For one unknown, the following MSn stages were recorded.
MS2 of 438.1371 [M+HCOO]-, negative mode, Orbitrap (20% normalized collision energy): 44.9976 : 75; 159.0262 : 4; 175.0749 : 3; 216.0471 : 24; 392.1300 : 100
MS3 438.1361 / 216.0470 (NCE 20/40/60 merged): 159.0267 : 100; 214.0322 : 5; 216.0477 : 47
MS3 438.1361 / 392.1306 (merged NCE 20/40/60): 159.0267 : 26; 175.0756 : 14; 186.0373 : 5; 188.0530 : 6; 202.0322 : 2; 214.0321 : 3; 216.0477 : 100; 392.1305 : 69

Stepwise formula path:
C24H24NO5S-, minus CH2O2 gives C23H22NO3S-
Top-ranked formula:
C23H23NO3S
Name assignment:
N-[(1-hydroxy-6-methoxy-1,2,3,4-tetrahydronaphthalen-1-yl)methyl]-4-(thiophen-3-yl)benzamide
Structure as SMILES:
c1(OC)ccc2c(c1)CCCC2(O)CNC(=O)c1ccc(-c2ccsc2)cc1
